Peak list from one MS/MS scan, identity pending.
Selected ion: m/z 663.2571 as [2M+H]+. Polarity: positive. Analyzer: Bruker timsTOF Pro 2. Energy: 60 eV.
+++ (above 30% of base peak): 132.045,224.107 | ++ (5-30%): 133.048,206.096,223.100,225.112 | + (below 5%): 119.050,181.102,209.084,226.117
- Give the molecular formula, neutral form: C18H21NO3S
- Contained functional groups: amide, methoxy, benzene ring
- Please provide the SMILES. COCCS(=O)Cc1cccc(NC(=O)c2cccc(C)c2)c1
